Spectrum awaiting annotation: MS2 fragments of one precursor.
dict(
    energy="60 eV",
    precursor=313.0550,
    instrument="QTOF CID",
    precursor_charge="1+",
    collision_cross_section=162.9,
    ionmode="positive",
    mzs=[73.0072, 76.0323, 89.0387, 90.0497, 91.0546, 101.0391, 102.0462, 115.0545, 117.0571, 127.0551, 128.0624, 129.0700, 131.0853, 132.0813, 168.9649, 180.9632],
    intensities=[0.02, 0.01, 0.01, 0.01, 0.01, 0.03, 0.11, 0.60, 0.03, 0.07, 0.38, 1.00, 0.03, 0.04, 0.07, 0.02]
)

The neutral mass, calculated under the [M+H]+ assumption, is 313.0550 - 1.0073 = 312.0477 Da.
Elemental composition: C13H17BrN2O2, +1.2 ppm, RDBE 6.
Given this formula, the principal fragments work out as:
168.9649 C7H6Br+, loss of C6H12N2O2
129.0700 C10H9+, loss of C3H9BrN2O2
128.0624 C10H8+, loss of C3H10BrN2O2
127.0551 C10H7+, loss of C3H11BrN2O2
115.0545 C9H7+, loss of C4H11BrN2O2
Give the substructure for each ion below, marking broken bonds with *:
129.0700 *CC1(c2ccccc2*)CC1
128.0624 *CC1(c2ccccc2*)CC1
127.0551 *CC1(c2ccccc2*)CC1
115.0545 *c1ccccc1C1(*)CC1
Structure: NC(CO)C(=O)NCC1(c2ccccc2Br)CC1 (C13H17BrN2O2).
